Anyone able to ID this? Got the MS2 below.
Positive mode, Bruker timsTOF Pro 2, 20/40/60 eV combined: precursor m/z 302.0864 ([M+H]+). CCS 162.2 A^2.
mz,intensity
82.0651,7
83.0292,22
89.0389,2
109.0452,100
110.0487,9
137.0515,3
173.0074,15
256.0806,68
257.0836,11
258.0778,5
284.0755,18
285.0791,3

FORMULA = C13H16FNO4S
NAME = rac-(3R,4R)-1-(3-fluoro-5-methylbenzenesulfonyl)-4-methylpyrrolidine-3-carboxylic acid
SMILES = Cc1cc(F)cc(S(=O)(=O)N2CC(C)C(C(=O)O)C2)c1
